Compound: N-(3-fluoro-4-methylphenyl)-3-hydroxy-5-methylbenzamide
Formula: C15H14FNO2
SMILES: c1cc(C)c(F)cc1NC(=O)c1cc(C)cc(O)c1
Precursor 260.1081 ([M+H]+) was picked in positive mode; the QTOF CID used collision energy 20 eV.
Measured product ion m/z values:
107.050 51
109.065 136
124.056 60
135.044 999
152.051 127
260.109 891
CCS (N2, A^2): 162.5
